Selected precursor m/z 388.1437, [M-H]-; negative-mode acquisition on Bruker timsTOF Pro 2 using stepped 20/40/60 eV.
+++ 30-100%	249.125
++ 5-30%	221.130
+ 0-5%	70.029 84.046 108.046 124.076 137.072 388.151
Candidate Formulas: C20H24ClN3O3 (+0.9 ppm), C10H22ClF2N9O3 (+1.9 ppm), C16H28ClN5S2 (+9.0 ppm); 102 CHNOPSFCl formulas within 10 ppm
Formula: C20H24ClN3O3
Fragments: 249.125 C13H17N2O3-, 221.130 C12H17N2O2-, 124.076 C7H10NO-
Rdbe: 10
Smiles: O=C(NC1CCN(C(=O)C2CC2)CC1)C1CC(=O)N(c2cccc(Cl)c2)C1
